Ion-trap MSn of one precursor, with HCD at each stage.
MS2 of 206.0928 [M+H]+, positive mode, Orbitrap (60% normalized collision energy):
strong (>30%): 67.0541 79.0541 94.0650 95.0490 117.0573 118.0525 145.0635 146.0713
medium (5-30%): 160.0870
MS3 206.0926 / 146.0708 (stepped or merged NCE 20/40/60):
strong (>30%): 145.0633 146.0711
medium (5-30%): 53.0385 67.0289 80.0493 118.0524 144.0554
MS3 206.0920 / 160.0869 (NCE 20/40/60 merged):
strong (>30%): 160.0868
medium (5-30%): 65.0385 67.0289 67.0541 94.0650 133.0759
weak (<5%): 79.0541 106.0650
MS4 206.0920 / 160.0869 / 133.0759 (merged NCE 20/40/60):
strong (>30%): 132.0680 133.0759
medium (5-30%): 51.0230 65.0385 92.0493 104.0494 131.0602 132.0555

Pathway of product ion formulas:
C10H12N3O2+, minus C2H4O2 gives C8H8N3+
C10H12N3O2+, minus CH2O2 gives C9H10N3+, minus CHN gives C8H9N2+
formula: C10H11N3O2
smiles: n1ccc(C(C)C)n2nc(C(=O)O)cc12
